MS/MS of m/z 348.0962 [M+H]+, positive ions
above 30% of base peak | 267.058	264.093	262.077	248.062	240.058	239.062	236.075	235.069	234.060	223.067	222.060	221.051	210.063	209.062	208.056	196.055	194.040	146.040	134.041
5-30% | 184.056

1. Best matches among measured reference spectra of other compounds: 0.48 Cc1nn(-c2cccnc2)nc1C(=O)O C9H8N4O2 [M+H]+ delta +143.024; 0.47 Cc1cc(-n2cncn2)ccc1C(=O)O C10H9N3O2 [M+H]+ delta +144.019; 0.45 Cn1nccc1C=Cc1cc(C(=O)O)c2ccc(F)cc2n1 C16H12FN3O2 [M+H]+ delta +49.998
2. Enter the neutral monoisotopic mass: 347.0882
3. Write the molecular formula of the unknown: C17H12F3N3O2
4. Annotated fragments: 267.058 C15H8FN2O2+, 236.075 C15H9FN2+, 146.040 C9H5FN+
5. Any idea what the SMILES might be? Cn1cc(C=Cc2cc(C(=O)O)c3ccc(F)cc3n2)c(C(F)F)n1
6. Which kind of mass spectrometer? Bruker timsTOF Pro 2
7. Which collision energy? 60 eV
8. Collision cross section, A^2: 180.9
